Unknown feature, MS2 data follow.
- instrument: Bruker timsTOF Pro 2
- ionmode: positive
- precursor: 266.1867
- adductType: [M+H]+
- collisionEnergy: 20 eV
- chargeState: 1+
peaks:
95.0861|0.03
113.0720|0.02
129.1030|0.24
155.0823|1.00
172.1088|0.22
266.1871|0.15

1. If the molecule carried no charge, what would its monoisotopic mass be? 265.1790
2. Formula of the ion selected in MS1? C14H24N3O2+
3. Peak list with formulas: 172.1088 C7H14N3O2+; 155.0823 C7H11N2O2+; 129.1030 C6H13N2O+
4. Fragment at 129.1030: C6H13N2O+
5. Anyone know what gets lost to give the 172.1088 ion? C7H10
6. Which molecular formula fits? C14H23N3O2
7. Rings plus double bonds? 5
8. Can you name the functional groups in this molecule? amide; urea; pyrrolidine
9. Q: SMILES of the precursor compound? CC(=O)NC1CCN(C(=O)NCC2=CCCCC2)C1
